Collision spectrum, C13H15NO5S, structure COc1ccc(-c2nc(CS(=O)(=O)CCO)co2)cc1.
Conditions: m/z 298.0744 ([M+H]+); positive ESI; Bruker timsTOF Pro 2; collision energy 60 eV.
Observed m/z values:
118.042	999
90.047	679	C7H6+
133.065	608
134.061	478	C8H8NO+
117.058	298	C8H7N+
77.039	297	C6H5+
103.055	288
79.054	186	C6H7+
89.039	167	C7H5+
160.076	129	C10H10NO+
105.071	102
145.053	88	C9H7NO+
119.037	65
102.047	55
92.026	54	C6H4O+
91.042	44
101.038	30
Collision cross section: 165.4
